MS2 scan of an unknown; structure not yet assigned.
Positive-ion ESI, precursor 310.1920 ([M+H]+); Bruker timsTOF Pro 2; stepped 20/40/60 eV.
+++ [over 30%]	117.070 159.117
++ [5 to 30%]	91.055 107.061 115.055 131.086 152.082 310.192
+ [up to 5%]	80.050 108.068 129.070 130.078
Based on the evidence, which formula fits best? C19H23N3O. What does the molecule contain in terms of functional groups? amide; benzene ring; pyrimidine. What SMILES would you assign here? CC(NC(=O)C(C)c1cncnc1)c1ccc2c(c1)CCCC2.
